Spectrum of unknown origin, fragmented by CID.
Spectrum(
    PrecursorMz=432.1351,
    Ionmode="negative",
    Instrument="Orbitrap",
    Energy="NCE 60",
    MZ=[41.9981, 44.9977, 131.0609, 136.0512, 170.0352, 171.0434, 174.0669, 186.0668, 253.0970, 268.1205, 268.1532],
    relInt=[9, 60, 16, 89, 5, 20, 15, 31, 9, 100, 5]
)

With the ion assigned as [M+HCOO]-, the free molecule has mass 432.1351 - 44.9982 = 387.1369.
Accurate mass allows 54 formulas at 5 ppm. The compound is C18H21N5O3S (+1.0 ppm, 11 rings plus double bonds).
Fragment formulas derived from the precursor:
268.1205 C14H14N5O-, loss of C5H8O4S
136.0512 C6H6N3O-, loss of C13H16N2O4S
131.0609 C8H7N2-, loss of C11H15N3O5S
41.9981 CNO-, loss of C18H22N4O4S; cyanate
Substructures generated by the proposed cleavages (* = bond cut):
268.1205 *n1nc(C)c(NC(=O)c2ccc3c(c2)ncn3C)c1C
136.0512 *C(=O)Nc1c(C)nn(*)c1C
131.0609 *c1ccc2c(c1)ncn2C
Match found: C18H21N5O3S / Cc1nn(C2CCS(=O)(=O)C2)c(C)c1NC(=O)c1ccc2c(c1)ncn2C
